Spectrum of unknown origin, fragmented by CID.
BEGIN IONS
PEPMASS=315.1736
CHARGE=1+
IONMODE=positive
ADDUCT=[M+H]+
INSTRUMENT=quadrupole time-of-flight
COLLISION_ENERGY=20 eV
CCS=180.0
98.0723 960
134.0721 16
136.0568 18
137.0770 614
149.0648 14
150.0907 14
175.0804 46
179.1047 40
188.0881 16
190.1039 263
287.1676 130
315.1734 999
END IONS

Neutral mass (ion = [M+H]+): 315.1736 - 1.0073 = 314.1663 Da.
Tolerance 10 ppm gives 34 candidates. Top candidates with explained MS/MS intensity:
C13H20F2N6O -1.1 ppm, 99%
C16H19FN6 +2.5 ppm, 100%
C15H24ClFN4 -3.3 ppm, 83%
C15H23FN2O4 +6.8 ppm, 84%
C13H23FN6S -8.2 ppm, 93%
The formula C16H19FN6 best accounts for the observed fragments, at +2.5 ppm and RDBE 10.
The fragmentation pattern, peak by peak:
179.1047 C7H11N6+, loss of C9H9F
137.0770 C9H10F+, loss of C7H10N6
98.0723 C4H8N3+, loss of C12H12FN3
We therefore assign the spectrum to Cc1nc(C)n(Cc2cn(C(C)c3ccc(F)cc3C)nn2)n1, a compound of formula C16H19FN6.
